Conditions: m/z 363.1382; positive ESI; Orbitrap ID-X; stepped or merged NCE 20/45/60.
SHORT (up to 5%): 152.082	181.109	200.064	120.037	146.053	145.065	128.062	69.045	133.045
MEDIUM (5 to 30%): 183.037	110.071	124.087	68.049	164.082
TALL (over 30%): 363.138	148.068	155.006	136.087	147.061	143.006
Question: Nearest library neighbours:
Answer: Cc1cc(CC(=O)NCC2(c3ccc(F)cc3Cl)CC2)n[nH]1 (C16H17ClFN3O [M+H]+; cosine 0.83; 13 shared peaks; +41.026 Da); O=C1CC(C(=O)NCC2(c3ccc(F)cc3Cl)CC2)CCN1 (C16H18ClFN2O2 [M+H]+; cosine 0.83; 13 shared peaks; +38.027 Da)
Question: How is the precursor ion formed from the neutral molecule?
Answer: [M+H]+
Question: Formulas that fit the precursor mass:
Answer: C18H20ClFN4O (-0.1 ppm), C11H28ClN4O3PS (+0.3 ppm), C14H21F2N4O3P (-2.8 ppm), C21H18F4O (+4.3 ppm), C14H22N2O9 (-4.4 ppm); 52 CHNOPSFCl formulas within 5 ppm
Question: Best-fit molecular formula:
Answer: C18H20ClFN4O
Question: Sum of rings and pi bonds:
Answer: 10
Question: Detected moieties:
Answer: amide; benzene ring; aryl fluoride; aryl chloride
Question: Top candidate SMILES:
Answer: Cc1nnc2n1CC(C(=O)NCC1(c3ccc(F)cc3Cl)CC1)CC2
